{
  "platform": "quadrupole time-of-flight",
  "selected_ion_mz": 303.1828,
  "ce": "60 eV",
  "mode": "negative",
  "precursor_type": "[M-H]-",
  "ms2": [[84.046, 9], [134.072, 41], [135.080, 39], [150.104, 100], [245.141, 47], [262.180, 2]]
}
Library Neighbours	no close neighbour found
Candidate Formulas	C16H24N4O2 (+0.5 ppm), C15H29ClN2O2 (-5.5 ppm), C12H20N10 (+9.3 ppm); 13 CHNOPSFCl formulas within 10 ppm
Formula	C16H24N4O2
Smiles	CC(=O)N1CCCC(C(=O)Nc2cnc(C(C)(C)C)nc2)C1
